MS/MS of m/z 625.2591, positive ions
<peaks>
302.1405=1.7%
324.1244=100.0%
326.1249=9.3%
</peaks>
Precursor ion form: [2M+Na]+. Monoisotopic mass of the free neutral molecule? 301.1348. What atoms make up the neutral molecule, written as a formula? C14H23NO4S. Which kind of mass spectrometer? Bruker timsTOF Pro 2. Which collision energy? 40 eV. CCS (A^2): 232.6.
